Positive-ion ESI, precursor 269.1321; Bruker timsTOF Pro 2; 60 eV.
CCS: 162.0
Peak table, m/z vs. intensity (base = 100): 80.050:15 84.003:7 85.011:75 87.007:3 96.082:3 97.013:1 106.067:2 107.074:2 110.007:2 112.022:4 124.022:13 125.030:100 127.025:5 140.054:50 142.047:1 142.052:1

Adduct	[M+H]+
Formula	C13H20N2O2S
Smiles	CCc1nc(C(C)NC(=O)C2(O)CCCC2)cs1
